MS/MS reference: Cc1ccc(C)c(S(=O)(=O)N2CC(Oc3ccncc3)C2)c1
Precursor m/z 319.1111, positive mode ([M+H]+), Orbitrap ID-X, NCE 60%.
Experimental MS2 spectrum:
105.0694 100
123.0800 19
79.0538 15
133.0756 10
103.0538 10
95.0487 4
